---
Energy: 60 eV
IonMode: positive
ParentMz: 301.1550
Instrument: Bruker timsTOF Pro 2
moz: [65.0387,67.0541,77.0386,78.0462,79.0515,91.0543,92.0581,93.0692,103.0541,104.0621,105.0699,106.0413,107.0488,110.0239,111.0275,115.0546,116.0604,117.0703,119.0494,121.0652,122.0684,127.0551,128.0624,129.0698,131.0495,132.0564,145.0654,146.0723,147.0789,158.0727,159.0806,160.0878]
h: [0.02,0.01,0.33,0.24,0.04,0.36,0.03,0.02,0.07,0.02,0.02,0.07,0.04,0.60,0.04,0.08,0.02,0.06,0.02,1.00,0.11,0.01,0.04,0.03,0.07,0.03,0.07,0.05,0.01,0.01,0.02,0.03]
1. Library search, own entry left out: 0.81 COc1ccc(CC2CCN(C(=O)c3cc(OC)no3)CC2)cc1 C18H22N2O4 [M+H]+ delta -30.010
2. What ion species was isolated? [M+H]+
3. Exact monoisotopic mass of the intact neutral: 300.1474
4. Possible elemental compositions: C17H20N2O3 (+1.1 ppm), C13H24F3O2P (+3.7 ppm), C17H23ClF2 (+7.0 ppm), C15H17FN6 (-7.2 ppm); 32 CHNOPSFCl formulas within 10 ppm
5. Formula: C17H20N2O3
6. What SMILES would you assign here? COc1ccc(CC2CCCN2C(=O)c2cc(C)on2)cc1
